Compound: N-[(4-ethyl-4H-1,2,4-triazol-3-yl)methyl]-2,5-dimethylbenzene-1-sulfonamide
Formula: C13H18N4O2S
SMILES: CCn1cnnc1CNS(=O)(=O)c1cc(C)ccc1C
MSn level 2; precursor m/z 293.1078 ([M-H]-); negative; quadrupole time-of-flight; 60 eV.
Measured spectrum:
m/z | 63.962 | 69.047 | 78.973 | 97.052 | 105.070 | 120.083 | 121.064 | 169.032 | 184.042 | 184.050
I(rel) | 215 | 999 | 422 | 58 | 42 | 63 | 41 | 26 | 657 | 131
Collision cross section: 169.8
